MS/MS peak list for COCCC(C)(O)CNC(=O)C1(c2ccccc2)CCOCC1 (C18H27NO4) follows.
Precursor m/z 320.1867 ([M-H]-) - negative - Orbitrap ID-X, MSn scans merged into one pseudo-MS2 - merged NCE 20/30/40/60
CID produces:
strong (>30%): 320.187 [C18H26NO4-]
medium (5-30%): 41.998 [CNO-] 159.081 [C11H11O-] 158.081 [C7H12NO3-] 161.096 [C11H13O-] 288.162
